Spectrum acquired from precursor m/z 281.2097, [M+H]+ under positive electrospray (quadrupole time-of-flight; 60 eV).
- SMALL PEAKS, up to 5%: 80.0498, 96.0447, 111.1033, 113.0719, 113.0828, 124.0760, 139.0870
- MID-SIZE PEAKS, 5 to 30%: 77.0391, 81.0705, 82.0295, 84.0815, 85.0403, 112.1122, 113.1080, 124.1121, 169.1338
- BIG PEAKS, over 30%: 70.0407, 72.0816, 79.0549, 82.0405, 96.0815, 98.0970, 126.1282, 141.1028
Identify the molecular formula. C13H24N6O. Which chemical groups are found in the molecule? tertiary amine; urea; piperidine. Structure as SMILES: C(NC(=O)N(C)Cc1nnc[nH]1)C1CCCCN1CC.
